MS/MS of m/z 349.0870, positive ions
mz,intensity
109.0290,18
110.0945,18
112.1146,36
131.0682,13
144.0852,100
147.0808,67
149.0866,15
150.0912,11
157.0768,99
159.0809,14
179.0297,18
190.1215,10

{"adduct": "[M+H]+", "formula": "C16H16N2O5S", "fragments": "179.0297 C8H7N2OS+; 150.0912 C9H12NO+; 109.0290 C6H5O2+", "smiles": "O(C)C(=O)c1ccsc1N1CCC(NC(=O)c2ccoc2C)C1=O", "instrument": "Bruker timsTOF Pro 2", "collision_energy": "40 eV", "ccs": "253.8"}
